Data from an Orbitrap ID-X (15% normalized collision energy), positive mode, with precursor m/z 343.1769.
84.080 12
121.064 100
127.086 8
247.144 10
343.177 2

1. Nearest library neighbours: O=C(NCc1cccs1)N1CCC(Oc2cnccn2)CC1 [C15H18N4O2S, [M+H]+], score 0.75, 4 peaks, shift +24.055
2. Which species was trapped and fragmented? [M+H]+
3. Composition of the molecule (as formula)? C18H22N4O3
4. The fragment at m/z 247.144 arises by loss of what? C4H4N2O
5. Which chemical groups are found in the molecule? methoxy; urea; benzene ring; piperidine
6. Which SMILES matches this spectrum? N(Cc1ccc(OC)cc1)C(=O)N1CCCC(Oc2cnccn2)C1
